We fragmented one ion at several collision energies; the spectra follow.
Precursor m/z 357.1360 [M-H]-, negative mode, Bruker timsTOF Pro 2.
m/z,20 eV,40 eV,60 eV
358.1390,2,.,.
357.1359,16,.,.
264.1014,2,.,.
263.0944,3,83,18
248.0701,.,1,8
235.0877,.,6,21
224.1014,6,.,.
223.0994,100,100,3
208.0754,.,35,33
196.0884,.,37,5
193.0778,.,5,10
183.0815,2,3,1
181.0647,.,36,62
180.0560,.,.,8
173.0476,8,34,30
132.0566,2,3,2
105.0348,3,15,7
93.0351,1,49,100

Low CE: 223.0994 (C13H11N4-) most intense. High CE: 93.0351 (C6H5O-) most intense.
Which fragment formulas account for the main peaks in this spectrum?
263.0944 C15H11N4O-; 223.0994 C13H11N4-; 208.0754 C14H10NO-; 181.0647 C13H9O-; 173.0476 C8H5N4O-; 105.0348 C7H5O-; 93.0351 C6H5O-
What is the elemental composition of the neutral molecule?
C21H18N4O2
Identify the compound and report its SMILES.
c1c(NC(=O)C(Oc2ccccc2)c2ccccc2)cnc2[nH]nc(C)c12
